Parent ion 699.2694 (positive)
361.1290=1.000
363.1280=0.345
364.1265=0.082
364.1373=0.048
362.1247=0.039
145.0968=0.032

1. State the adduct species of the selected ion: [2M+Na]+
2. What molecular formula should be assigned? C17H23ClN2O3
3. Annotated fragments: 361.1290 C17H23ClN2NaO3+, 145.0968 C6H13N2O2+
4. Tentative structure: CNC(=O)C1CN(C(=O)C(c2cccc(Cl)c2)C(C)C)CCO1
5. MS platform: Bruker timsTOF Pro 2
6. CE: 60 eV
7. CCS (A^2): 251.3
